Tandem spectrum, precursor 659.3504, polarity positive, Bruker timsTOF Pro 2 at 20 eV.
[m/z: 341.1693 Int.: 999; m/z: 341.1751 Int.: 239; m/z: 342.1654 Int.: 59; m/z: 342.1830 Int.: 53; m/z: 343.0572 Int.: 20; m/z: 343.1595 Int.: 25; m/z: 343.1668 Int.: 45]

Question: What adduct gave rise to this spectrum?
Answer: [2M+Na]+
Question: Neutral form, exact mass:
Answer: 318.1804
Question: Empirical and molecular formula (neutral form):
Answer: C15H22N6O2
